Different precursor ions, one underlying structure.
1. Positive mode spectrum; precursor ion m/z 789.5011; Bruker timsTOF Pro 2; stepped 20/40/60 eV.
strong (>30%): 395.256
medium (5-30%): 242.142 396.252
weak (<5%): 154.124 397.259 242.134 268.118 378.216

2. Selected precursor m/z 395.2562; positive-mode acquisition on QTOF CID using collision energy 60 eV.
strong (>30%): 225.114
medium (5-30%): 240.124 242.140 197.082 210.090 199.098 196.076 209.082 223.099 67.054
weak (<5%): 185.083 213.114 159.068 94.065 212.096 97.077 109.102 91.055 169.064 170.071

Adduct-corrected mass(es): 394.2469 from 789.5011 as [2M+H]+, 394.2489 from 395.2562 as [M+H]+.
1. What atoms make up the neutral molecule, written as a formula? C22H30N6O
2. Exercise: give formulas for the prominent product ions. from the [2M+H]+ precursor, 395.256 C22H31N6O+; 242.142 C13H16N5+; 154.124 C9H16NO+
3. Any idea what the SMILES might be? NC1CCCCCCC1C(=O)N1CCC(c2nccc(-c3cncnc3)n2)CC1
